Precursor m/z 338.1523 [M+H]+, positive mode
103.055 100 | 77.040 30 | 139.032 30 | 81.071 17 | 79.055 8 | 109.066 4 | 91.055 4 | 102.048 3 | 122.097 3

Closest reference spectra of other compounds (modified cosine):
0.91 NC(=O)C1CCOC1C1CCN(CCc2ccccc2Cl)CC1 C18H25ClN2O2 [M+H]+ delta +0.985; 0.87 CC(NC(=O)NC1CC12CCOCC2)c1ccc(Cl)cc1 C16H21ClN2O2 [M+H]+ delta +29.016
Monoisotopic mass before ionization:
337.1445
Possible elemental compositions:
C18H24ClNO3 (+1.6 ppm), C14H25F2N3S2 (-2.3 ppm), C15H28ClNO3S (-8.4 ppm); 48 CHNOPSFCl formulas within 10 ppm
What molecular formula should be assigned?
C18H24ClNO3
Which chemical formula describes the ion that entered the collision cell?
C18H25ClNO3+
Which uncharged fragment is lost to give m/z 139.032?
C10H17NO3
RDB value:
7
Compound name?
methyl (1r,4r)-4-{[1-(2-chlorophenyl)ethyl](methyl)carbamoyl}cyclohexane-1-carboxylate
Suggested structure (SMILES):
COC(=O)C1CCC(C(=O)N(C)C(C)c2ccccc2Cl)CC1
MS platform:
Bruker timsTOF Pro 2
CE:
60 eV
Collision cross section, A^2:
180.3
